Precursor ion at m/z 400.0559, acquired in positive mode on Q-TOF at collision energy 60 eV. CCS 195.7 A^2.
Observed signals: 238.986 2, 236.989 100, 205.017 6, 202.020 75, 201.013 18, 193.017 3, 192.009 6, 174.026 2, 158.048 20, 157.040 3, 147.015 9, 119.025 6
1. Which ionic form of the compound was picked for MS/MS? [M+H]+
2. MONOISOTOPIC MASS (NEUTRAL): 399.0478
3. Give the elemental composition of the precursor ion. C16H19ClN3O3S2+
4. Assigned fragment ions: 236.989 C10H6ClN2OS+, 201.013 C10H5N2OS+, 119.025 C6H3N2O+
5. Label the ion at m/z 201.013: C10H5N2OS+
6. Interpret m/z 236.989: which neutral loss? C6H13NO2S
7. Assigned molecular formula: C16H18ClN3O3S2
8. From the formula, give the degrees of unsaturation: 9
9. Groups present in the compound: urea; pyridine; pyrrolidine; thiophene; aryl chloride
10. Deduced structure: CS(=O)(=O)CC1CCN(C(=O)Nc2ccc(-c3ccc(Cl)s3)nc2)C1
